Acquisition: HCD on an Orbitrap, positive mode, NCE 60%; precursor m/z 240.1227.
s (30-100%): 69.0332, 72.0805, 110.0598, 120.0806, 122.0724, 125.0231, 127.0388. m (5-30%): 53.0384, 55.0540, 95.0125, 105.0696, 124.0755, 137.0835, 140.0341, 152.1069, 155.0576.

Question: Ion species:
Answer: [M+H]+
Question: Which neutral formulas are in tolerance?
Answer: C10H19F2NOS (-0.5 ppm), C12H17NO4 (-1.4 ppm), C7H18ClN5O2 (+2.2 ppm), C6H18N5O3P (+2.9 ppm), C13H18FNS (+4.3 ppm)
Question: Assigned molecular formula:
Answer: C12H17NO4
Question: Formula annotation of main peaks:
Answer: 127.0388 C6H7O3+; 125.0231 C6H5O3+; 69.0332 C4H5O+
Question: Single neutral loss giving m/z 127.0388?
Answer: C6H11NO
Question: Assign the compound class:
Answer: Pyranones and derivatives
Question: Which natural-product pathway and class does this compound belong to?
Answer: Polyketides / Cyclic polyketides
Question: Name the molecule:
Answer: Campyrone C
Question: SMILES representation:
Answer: COc1cc(C(NC(C)=O)C(C)C)oc(=O)c1
